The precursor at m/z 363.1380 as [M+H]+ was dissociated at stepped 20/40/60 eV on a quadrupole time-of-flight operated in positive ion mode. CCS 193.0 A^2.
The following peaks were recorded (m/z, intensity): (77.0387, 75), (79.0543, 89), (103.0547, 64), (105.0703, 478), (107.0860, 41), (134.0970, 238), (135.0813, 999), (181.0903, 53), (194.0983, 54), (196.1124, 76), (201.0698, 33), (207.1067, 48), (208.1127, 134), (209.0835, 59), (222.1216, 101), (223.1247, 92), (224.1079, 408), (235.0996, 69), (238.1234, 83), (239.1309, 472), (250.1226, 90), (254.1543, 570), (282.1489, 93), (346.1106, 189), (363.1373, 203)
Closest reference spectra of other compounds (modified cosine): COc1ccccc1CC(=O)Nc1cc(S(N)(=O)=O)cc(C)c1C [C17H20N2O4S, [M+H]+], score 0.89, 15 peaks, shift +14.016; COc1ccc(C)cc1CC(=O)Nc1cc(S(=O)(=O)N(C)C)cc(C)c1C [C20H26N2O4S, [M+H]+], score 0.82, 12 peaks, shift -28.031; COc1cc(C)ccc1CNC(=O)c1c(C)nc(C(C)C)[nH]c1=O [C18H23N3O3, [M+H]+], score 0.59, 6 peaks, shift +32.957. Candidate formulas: C16H16F2N6O2 (+1.2 ppm), C12H21F3N2O7 (+1.8 ppm), C18H22N2O4S (+1.9 ppm), C12H24F2N2O6S (-4.4 ppm); 105 CHNOPSFCl formulas within 10 ppm. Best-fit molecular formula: C18H22N2O4S. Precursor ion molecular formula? C18H23N2O4S+. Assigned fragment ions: 254.1543 C17H20NO+, 135.0813 C9H11O+, 105.0703 C8H9+. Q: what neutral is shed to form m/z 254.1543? CH3NO3S. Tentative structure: COc1ccc(C)cc1CC(=O)Nc1cc(S(N)(=O)=O)cc(C)c1C. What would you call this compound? N-(2,3-dimethyl-5-sulfamoylphenyl)-2-(2-methoxy-5-methylphenyl)acetamide.
